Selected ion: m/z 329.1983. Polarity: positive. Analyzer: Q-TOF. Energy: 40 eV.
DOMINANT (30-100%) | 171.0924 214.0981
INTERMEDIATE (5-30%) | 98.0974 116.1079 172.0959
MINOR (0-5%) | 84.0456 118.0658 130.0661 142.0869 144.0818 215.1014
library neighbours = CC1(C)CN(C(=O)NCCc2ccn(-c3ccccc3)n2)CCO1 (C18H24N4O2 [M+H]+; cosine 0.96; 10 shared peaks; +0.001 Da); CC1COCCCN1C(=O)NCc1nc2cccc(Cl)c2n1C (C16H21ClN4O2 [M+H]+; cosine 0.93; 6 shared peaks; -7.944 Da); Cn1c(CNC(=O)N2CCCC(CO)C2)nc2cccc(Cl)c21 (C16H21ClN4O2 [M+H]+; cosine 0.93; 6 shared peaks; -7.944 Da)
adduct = [M+H]+
formula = C18H24N4O2
precursor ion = C18H25N4O2+
groups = urea; benzene ring; morpholine; pyrazole
smiles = CC1CN(C(=O)NCCc2ccn(-c3ccccc3)n2)CC(C)O1
